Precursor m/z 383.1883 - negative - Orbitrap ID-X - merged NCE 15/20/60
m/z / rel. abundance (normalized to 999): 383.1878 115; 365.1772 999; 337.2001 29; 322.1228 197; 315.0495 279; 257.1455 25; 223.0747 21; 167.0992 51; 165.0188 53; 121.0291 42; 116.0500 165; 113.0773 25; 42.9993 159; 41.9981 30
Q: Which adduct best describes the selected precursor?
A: [M-H]-
Q: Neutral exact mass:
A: 384.1969
Q: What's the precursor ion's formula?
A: C19H24BN4O4-
Q: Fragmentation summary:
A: 365.1772 C19H22BN4O3-; 116.0500 C8H6N-; 42.9993 BO2-
Q: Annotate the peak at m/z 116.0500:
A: C8H6N-
Q: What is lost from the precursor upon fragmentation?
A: H2O (water) to 365.1772
Q: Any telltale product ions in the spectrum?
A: 41.9981 = cyanate
Q: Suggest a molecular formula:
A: C19H25BN4O4
Q: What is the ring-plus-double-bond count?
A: 10
Q: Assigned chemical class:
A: Organic acids and derivatives > Carboxylic acids and derivatives > Amino acids, peptides, and analogues
Q: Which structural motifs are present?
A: amide; benzene ring
Q: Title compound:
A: Bortezomib
Q: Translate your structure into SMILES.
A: CC(C)CC(NC(=O)C(Cc1ccccc1)NC(=O)c1cnccn1)B(O)O
